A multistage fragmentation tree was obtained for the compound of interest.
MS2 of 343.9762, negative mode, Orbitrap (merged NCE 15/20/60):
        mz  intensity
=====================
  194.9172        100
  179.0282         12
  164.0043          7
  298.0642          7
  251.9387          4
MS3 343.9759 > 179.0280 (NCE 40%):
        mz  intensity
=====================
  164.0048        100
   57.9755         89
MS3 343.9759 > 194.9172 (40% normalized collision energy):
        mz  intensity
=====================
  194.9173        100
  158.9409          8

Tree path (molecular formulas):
C13H9Cl3N3O2- -(C7H7N3O)-> C6H2Cl3O-
1. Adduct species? [M-H]-
2. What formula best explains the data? C13H10Cl3N3O2
3. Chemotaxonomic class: Benzenoids > Phenol ethers
4. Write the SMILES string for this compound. c1ccc(C=NNC(=O)COc2c(Cl)cc(Cl)cc2Cl)[nH]1
